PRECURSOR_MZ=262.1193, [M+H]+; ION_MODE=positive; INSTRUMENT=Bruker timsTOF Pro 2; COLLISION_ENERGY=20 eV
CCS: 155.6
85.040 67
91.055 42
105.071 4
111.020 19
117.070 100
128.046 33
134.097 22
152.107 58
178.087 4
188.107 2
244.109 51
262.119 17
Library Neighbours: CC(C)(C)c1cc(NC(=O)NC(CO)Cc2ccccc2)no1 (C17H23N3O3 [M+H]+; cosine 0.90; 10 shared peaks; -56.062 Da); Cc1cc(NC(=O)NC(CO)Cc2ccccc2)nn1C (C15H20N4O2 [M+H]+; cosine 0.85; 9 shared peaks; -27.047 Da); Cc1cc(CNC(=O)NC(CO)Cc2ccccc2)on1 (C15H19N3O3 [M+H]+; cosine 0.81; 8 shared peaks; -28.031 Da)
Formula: C13H15N3O3
Fragments: 152.107 C9H14NO+, 117.070 C9H9+, 85.040 C3H5N2O+
Diagnostic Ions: 91.055 = benzyl/tropylium
Smiles: O=C(Nc1ccon1)NC(CO)Cc1ccccc1
